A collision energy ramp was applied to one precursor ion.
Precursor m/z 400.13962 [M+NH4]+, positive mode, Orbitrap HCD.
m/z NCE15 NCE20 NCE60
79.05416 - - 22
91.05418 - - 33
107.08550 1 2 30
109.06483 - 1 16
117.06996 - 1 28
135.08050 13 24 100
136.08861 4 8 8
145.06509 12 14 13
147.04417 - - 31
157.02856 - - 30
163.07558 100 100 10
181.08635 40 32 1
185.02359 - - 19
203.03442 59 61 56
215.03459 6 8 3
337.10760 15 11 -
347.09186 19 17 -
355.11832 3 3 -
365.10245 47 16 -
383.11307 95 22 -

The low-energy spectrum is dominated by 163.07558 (C10H11O2+), the high-energy spectrum by 135.08050 (C9H11O+).
1. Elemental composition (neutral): C21H18O7
2. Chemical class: Furanocoumarins
3. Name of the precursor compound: 2',3'-Epoxyindicolactone
4. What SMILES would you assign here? C(Oc1c2occc2cc2ccc(=O)oc12)C1OC1(C)CC1C=C(C)C(=O)O1
